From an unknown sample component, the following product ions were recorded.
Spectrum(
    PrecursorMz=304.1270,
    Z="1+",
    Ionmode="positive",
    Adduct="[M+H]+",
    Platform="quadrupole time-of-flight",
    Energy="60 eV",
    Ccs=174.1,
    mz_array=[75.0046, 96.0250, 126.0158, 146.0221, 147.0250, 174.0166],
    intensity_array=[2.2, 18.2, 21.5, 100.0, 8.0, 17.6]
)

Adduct [M+H]+ -> M = 304.1270 - 1.0073 = 303.1197 Da
Only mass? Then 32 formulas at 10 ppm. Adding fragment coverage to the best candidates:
C8H22N3O7P +0.6 ppm, 84%
C13H16F3N3O2 +0.9 ppm, 100%
C11H13N9O2 +1.7 ppm, 84%
C10H17F4N3O3 -2.9 ppm, 85%
C9H12F3N9 +9.7 ppm, 95%
Fragment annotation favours C13H16F3N3O2, with a +0.9 ppm error and RDBE of 6.
Proposed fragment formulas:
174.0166 C7H3F3NO+, loss of C6H14N2O
146.0221 C6H3F3N+, loss of C7H14N2O2
Interpreted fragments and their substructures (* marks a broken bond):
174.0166 *C(=O)c1ccc(C(F)(F)F)nc1
146.0221 *c1ccc(C(F)(F)F)nc1
Here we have 2-{4-[6-(trifluoromethyl)pyridine-3-carbonyl]piperazin-1-yl}ethan-1-ol, C13H16F3N3O2, whose SMILES is O=C(c1ccc(C(F)(F)F)nc1)N1CCN(CCO)CC1.
